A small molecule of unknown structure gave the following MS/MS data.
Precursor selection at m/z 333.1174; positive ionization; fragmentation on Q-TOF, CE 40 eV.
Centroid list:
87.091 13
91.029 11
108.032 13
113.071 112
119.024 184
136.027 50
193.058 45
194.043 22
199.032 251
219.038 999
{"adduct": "[M+H]+", "neutral_mass": "332.1096", "precursor_ion": "C13H16F3N4O3+", "fragments": "219.038 C8H6F3N2O2+, 199.032 C8H5F2N2O2+, 136.027 C6H4N2O2+, 119.024 C6H3N2O+, 113.071 C5H9N2O+", "formula": "C13H15F3N4O3", "groups": "lactam, urea, pyridine, piperazine, trifluoromethyl", "smiles": "CC1C(=O)NCCN1C(=O)Nc1ccnc(OCC(F)(F)F)c1"}
